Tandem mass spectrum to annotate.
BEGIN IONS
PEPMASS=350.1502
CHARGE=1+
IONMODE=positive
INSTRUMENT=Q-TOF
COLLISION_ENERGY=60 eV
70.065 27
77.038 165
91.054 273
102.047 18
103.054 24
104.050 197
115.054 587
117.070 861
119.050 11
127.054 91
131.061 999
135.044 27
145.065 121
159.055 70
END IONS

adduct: [M+H]+
formula: C20H19N3O3
groups: amide, benzene ring, pyrrolidine, pyrazole
name: 1-[2-(1,3-dioxaindan-5-yl)pyrrolidin-1-yl]-2-(1H-indazol-3-yl)ethan-1-one
smiles: O=C(Cc1n[nH]c2ccccc12)N1CCCC1c1ccc2c(c1)OCO2
